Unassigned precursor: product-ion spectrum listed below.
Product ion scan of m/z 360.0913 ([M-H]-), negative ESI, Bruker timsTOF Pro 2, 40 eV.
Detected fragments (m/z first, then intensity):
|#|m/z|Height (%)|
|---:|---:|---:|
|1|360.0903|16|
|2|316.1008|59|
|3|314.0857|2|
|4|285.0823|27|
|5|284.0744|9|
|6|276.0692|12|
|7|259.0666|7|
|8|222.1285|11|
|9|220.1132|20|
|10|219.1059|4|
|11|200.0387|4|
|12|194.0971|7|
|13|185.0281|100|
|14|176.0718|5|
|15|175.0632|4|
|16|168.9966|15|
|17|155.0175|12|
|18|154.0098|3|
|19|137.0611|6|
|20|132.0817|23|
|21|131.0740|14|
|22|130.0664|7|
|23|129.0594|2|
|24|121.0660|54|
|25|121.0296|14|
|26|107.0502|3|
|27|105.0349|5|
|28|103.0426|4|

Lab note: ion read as [M-H]-, so M = 360.0913 + 1.0073 = 361.0986 Da.
Elemental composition C18H19NO5S (+0.5 ppm, RDBE 10), picked from 98 formulas within 10 ppm.
Working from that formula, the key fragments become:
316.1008 C17H18NO3S-, loss of carbon dioxide (CO2)
276.0692 C14H14NO3S-, loss of C4H4O2
185.0281 C8H9O3S-, loss of C10H9NO2
168.9966 C7H5O3S-, loss of C11H13NO2
132.0817 C9H10N-, loss of C9H8O5S
131.0740 C9H9N-, loss of C9H9O5S
121.0660 C8H9O-, loss of C10H9NO4S
Bond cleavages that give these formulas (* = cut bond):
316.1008 *C1CC1c1ccc(NS(=O)(=O)c2ccc(COC)cc2)cc1
276.0692 *c1ccc(NS(=O)(=O)c2ccc(COC)cc2)cc1
185.0281 *S(=O)(=O)c1ccc(COC)cc1
168.9966 *OCc1ccc(S(*)(=O)=O)cc1
Identified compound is rac-(1R,2R)-2-{4-[4-(methoxymethyl)benzenesulfonamido]phenyl}cyclopropane-1-carboxylic acid; C18H19NO5S; COCc1ccc(S(=O)(=O)Nc2ccc(C3CC3C(=O)O)cc2)cc1
